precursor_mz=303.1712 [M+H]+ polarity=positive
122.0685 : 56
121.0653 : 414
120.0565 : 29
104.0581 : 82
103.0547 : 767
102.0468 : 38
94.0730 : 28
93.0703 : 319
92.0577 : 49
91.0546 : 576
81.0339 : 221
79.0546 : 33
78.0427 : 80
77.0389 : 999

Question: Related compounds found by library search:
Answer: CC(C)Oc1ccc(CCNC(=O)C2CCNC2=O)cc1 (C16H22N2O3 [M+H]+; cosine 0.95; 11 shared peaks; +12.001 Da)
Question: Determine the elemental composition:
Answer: C17H22N2O3
Question: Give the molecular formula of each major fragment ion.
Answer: 121.0653 C8H9O+, 103.0547 C8H7+, 102.0468 C8H6+, 93.0703 C7H9+, 91.0546 C7H7+, 81.0339 C5H5O+, 79.0546 C6H7+, 77.0389 C6H5+
Question: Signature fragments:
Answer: 91.0546 = benzyl/tropylium; 77.0389 = phenyl
Question: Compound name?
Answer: 1-[1-(3-ethoxyphenyl)ethyl]-3-[(furan-2-yl)methyl]-3-methylurea
Question: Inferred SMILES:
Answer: CCOc1cccc(C(C)NC(=O)N(C)Cc2ccco2)c1
Question: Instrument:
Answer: Bruker timsTOF Pro 2
Question: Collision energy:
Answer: 60 eV
Question: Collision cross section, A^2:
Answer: 172.6
